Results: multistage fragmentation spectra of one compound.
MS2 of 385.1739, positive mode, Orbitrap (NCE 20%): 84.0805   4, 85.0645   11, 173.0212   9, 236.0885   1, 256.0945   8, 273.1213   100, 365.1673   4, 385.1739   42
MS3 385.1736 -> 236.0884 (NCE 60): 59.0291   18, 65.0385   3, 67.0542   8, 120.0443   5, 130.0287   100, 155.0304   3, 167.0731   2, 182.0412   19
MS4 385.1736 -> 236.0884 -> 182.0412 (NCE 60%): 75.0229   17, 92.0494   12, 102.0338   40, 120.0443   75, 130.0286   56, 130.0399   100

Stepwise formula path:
C19H24F3N2O3+ -(C6H12FNO2)-> C13H12F2NO+ -(C4H6)-> C9H6F2NO+
ADDUCT: [M+H]+
FORMULA: C19H23F3N2O3
SMILES: O=C(NC1CCN(C(=O)c2ccccc2C(F)(F)F)CC1)C1CCOCC1
